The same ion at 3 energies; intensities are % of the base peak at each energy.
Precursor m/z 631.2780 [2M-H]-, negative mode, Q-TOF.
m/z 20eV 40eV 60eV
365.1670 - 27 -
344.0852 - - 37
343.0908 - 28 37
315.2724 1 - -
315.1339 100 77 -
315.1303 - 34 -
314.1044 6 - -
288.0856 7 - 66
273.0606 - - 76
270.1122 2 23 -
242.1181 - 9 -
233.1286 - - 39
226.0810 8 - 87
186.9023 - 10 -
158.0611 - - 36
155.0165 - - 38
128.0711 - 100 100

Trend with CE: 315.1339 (C17H19N2O4-) dominant early, 128.0711 (C6H10NO2-) dominant late.
- Which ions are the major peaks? 315.1339 C17H19N2O4-; 270.1122 C16H16NO3-; 233.1286 C13H17N2O2-; 158.0611 C10H8NO-; 128.0711 C6H10NO2-
- Based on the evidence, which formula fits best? C17H20N2O4
- Which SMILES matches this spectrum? c12cc(OC)ccc1[nH]cc2CC(=O)N1CCCCC1C(=O)O
